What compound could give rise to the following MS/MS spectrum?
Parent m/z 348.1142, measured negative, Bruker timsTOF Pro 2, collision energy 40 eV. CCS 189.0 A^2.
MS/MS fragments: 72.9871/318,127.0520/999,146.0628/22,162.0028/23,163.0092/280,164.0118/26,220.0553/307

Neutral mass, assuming [M-H]-: 348.1142 + 1.0073 = 349.1215 Da.
How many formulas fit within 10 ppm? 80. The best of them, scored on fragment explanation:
C12H20FN5O4S -1.5 ppm, 100%
C15H19N5O3S +1.8 ppm, 100%
C13H24N3O4PS -3.0 ppm, 100%
C9H21F2N5O5S -4.8 ppm, 100%
Rather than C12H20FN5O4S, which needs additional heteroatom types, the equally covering C15H19N5O3S is selected (+1.8 ppm, RDBE 9).
MS2 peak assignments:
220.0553 C10H10N3OS-, loss of C5H8N2O2
163.0092 C6H3N4S-, loss of C9H15NO3
127.0520 C5H7N2O2-, loss of C10H11N3OS
Best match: CCNC(=O)CNC(=O)Nc1nnc(Cc2cccc(OC)c2)s1 [C15H19N5O3S]
